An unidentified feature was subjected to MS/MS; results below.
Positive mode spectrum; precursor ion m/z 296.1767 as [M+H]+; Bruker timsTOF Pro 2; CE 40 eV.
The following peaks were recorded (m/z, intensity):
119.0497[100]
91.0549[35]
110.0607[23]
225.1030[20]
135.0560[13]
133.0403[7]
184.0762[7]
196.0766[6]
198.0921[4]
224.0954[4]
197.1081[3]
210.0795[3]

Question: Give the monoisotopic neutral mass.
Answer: 295.1685
Question: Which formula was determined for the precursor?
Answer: C18H22N3O+
Question: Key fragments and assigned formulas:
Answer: 225.1030 C14H13N2O+, 135.0560 C7H7N2O+, 133.0403 C7H5N2O+, 119.0497 C8H7O+, 91.0549 C7H7+
Question: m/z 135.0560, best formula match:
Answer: C7H7N2O+
Question: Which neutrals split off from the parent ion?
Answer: C4H9N (pyrrolidine) to 225.1030
Question: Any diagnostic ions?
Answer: 91.0549 = benzyl/tropylium
Question: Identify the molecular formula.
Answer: C18H21N3O
Question: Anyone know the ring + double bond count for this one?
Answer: 10
Question: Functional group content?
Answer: amide, tertiary amine, benzene ring, pyridine, pyrrolidine
Question: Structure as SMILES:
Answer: Cc1cc(NC(=O)c2cccc(CN3CCCC3)c2)ccn1
Question: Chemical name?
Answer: N-(2-methylpyridin-4-yl)-3-[(pyrrolidin-1-yl)methyl]benzamide
